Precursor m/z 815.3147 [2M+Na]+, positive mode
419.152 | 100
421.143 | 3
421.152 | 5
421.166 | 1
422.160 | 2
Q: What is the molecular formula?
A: C21H24N4O2S
Q: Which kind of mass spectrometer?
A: Bruker timsTOF Pro 2
Q: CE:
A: 20 eV
Q: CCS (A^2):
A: 285.9
